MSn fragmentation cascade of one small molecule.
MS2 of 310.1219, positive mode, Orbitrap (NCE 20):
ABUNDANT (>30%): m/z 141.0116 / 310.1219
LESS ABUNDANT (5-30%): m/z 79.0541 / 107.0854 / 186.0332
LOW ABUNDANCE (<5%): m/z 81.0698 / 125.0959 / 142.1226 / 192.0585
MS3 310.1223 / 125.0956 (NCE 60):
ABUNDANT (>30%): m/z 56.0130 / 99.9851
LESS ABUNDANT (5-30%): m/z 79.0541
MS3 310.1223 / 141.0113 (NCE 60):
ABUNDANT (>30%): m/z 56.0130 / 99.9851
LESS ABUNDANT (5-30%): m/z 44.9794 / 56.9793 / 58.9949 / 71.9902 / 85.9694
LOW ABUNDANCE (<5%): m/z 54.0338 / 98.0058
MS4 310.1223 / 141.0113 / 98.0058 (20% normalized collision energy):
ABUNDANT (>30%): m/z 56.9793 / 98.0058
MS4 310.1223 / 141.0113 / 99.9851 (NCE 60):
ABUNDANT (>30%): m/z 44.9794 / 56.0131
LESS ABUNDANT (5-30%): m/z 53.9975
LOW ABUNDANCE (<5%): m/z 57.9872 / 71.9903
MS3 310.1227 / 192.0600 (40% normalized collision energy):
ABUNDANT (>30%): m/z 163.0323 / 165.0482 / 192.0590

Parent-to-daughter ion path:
C14H20N3O3S+, minus C6H7N3O2S gives C8H13O+
C14H20N3O3S+, minus C9H15NO2 gives C5H5N2OS+, minus CHNO gives C4H4NS+
C14H20N3O3S+, minus C9H15NO2 gives C5H5N2OS+, minus C2H3N gives C3H2NOS+
C14H20N3O3S+, minus C5H10O3 gives C9H10N3S+
What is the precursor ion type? [M+H]+
Give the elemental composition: C14H19N3O3S
Please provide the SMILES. Cc1ncc(NC(=O)C(=O)NC2CC3CC(CO)CC32)s1
What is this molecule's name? rac-N-[(1R,5R,6S)-3-(hydroxymethyl)bicyclo[3.2.0]heptan-6-yl]-N'-(2-methyl-1,3-thiazol-5-yl)ethanediamide
